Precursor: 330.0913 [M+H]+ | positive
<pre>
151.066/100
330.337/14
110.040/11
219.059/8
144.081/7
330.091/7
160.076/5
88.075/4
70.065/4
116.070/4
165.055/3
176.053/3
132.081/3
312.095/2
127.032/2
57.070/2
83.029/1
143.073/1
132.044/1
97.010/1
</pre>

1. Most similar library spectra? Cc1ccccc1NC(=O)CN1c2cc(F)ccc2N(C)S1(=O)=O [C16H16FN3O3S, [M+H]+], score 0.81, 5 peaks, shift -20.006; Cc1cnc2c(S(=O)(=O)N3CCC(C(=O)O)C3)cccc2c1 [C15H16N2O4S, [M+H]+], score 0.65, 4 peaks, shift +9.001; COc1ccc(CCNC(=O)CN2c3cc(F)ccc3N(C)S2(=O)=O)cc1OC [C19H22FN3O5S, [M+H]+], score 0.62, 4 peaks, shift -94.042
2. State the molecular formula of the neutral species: C13H16FN3O4S
3. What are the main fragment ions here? 151.066 C8H8FN2+, 116.070 C5H10NO2+, 110.040 C6H5FN+, 88.075 C4H10NO+, 70.065 C4H8N+
4. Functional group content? amide, aniline nitrogen, sulfonamide, benzene ring, morpholine, aryl fluoride
5. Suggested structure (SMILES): CN1c2ccc(F)cc2N(CC(=O)N2CCOCC2)S1(=O)=O
6. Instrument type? Orbitrap ID-X
7. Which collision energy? stepped or merged NCE 20/30/60
